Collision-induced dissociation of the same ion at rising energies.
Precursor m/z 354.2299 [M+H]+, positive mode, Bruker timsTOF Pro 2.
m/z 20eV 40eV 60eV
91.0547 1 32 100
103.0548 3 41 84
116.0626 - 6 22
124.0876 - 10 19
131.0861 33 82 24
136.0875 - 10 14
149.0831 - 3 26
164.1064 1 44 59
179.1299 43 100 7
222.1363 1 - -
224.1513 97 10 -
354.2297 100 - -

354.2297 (C20H28N5O+) rules the low-energy spectrum, and 91.0547 (C7H7+) rules the high-energy one.
Fragments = 224.1513 C10H18N5O+, 179.1299 C9H15N4+, 164.1064 C10H14NO+, 149.0831 C7H9N4+, 136.0875 C7H10N3+, 131.0861 C10H11+, 124.0876 C6H10N3+, 116.0626 C9H8+
Formula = C20H27N5O
Smiles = Cc1cc(N2CCN(CC(=O)NC3(c4ccccc4)CCC3)CC2)n[nH]1
